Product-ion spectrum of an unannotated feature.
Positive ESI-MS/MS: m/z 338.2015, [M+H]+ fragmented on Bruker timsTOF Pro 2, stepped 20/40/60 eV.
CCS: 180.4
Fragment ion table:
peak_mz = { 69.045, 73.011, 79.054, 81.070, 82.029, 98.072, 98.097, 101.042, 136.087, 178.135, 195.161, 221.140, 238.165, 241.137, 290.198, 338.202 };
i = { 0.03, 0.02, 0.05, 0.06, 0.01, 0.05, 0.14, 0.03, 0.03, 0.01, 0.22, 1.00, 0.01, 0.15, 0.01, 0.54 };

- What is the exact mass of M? 337.1936
- Precursor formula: C16H28N5OS+
- Annotated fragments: 241.137 C12H21N2OS+; 221.140 C11H17N4O+; 195.161 C10H19N4+; 98.097 C6H12N+; 98.072 C4H8N3+; 81.070 C6H9+; 79.054 C6H7+
- The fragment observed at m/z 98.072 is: C4H8N3+
- The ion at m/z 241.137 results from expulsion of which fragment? C4H7N3
- Molecular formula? C16H27N5OS
- What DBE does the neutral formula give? 6
- Groups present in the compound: urea, thioether, piperidine
- Structure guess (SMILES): CSC1(CNC(=O)N2CCCC(Cn3nc(C)nc3C)C2)CC1
